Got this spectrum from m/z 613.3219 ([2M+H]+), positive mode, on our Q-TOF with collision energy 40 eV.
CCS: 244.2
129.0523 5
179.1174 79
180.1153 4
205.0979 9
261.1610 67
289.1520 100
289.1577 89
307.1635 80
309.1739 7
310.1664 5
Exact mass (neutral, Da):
306.1580
Chemical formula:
C16H22N2O4
MS2 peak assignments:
307.1635 C16H23N2O4+, 261.1610 C15H21N2O2+, 205.0979 C11H13N2O2+, 179.1174 C10H15N2O+
Please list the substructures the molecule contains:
carboxylic acid, amide, benzene ring
SMILES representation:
CC(C)C(=O)Nc1ccc(NC(=O)CC(C)(C)C(=O)O)cc1
